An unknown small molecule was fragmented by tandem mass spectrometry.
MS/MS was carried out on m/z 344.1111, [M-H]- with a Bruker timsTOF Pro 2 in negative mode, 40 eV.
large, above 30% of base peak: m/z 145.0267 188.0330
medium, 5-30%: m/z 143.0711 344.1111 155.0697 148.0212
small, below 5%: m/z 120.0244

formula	C16H18F3NO4
smiles	O=C(NCC(C(=O)O)C1CCOCC1)c1ccccc1C(F)(F)F
